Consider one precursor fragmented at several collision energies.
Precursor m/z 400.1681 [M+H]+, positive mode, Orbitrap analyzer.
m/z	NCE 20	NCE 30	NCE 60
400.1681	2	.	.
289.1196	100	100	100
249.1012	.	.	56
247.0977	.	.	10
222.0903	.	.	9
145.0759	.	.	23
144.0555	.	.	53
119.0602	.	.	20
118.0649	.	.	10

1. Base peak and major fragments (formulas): 289.1196 C16H13N6+, 247.0977 C15H11N4+
2. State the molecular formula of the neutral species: C22H18FN7
3. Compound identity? vactosertib
4. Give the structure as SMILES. Cc1cccc(-c2[nH]c(CNc3ccccc3F)nc2-c2ccc3ncnn3c2)n1
